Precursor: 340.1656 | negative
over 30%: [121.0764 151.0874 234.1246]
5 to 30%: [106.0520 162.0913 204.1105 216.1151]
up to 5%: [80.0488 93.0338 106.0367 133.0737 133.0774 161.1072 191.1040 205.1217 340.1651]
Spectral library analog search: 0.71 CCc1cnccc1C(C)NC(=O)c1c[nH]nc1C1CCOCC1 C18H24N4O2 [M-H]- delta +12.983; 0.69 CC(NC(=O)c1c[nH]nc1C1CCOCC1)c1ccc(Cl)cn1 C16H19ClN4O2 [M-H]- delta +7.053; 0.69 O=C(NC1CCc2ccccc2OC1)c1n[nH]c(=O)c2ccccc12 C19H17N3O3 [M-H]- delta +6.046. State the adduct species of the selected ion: [M-H]-. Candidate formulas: C19H23N3O3 (-3.1 ppm), C20H21F2N3 (+7.4 ppm), C9H24FN9O2S (-8.5 ppm); 41 CHNOPSFCl formulas within 10 ppm. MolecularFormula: C19H23N3O3. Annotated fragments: 234.1246 C12H16N3O2-; 151.0874 C8H11N2O-; 121.0764 C7H9N2-. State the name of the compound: 2-methyl-4-[3-(oxan-4-yl)-1H-pyrazole-4-carbonyl]-2,3,4,5-tetrahydro-1,4-benzoxazepine. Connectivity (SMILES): CC1CN(C(=O)c2c[nH]nc2C2CCOCC2)Cc2ccccc2O1. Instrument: Bruker timsTOF Pro 2. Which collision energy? 40 eV. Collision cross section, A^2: 207.8.
